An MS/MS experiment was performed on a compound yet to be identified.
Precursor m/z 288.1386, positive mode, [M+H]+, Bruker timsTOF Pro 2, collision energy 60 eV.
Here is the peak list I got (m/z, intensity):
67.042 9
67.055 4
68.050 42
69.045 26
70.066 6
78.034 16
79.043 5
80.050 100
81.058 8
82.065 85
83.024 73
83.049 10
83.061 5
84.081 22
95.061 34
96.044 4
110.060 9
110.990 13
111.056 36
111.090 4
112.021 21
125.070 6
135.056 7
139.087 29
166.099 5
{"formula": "C12H21N3O3S", "smiles": "CCCCS(=O)(=O)N1CCCC(c2nc(C)no2)C1"}
